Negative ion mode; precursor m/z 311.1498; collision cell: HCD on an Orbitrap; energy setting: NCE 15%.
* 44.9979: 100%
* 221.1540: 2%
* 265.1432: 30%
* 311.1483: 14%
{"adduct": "[M+HCOO]-", "formula": "C15H22O4", "class": "Prenol lipids / Terpene lactones", "name": "5,9-dihydroxy-5,7,7-trimethyl-4,5a,6,8,8a,9-hexahydro-1H-azuleno[5,6-c]furan-3-one", "smiles": "CC1(C)CC2C(O)C3=C(CC(C)(O)C2C1)C(=O)OC3", "main_family": "Russulaceae"}
